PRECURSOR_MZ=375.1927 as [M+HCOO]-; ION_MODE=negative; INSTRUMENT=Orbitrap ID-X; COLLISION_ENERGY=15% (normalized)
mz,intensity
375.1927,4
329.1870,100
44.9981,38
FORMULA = C19H26N2O3
FRAGMENTS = 329.1870 C19H25N2O3-
NEUTRAL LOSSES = CH2O2 (formic acid from the adduct) to 329.1870
SMILES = COc1ccc(CNC(=O)NC23CC4CC(CC(C4)C2)C3)cc1O
